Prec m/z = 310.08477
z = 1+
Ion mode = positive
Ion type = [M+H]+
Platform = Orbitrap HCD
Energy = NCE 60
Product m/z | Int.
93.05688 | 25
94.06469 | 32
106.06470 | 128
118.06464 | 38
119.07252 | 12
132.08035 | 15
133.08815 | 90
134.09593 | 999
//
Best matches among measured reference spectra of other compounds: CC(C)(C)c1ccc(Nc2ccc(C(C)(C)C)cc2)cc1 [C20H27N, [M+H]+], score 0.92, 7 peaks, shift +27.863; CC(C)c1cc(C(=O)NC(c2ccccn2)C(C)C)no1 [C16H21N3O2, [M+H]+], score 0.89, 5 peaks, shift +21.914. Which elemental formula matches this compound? C13H15N3O4S. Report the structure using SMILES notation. CC(C)(C(=O)O)c1ccc(NS(=O)(=O)c2cnc[nH]2)cc1. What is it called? 2-[4-(1H-imidazole-4-sulfonamido)phenyl]-2-methylpropanoic acid.
